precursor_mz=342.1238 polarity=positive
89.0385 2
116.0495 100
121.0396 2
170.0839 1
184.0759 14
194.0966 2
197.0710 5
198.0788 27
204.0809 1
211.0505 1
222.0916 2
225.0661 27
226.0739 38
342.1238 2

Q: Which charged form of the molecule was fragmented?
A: [M+H]+
Q: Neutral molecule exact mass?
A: 341.1164
Q: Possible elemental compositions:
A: C21H15N3O2 (+0.3 ppm), C13H19N5O4S (+2.2 ppm), C11H21F2N5OS2 (+2.8 ppm), C10H18ClF2N7O2 (-3.9 ppm), C12H21ClF5NO2 (-4.6 ppm); 31 CHNOPSFCl formulas within 5 ppm
Q: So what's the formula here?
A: C21H15N3O2
Q: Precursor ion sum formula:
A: C21H16N3O2+
Q: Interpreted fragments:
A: 226.0739 C13H10N2O2+, 225.0661 C13H9N2O2+, 198.0788 C12H10N2O+, 197.0710 C12H9N2O+, 184.0759 C12H10NO+, 116.0495 C8H6N+
Q: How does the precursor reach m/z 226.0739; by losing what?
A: C8H6N
Q: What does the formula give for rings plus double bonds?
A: 16
Q: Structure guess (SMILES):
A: C(#N)c1ccc(CN2C(=O)c3cccnc3Oc3ccc(C)cc32)cc1
Q: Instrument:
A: Orbitrap ID-X
Q: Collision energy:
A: NCE 45
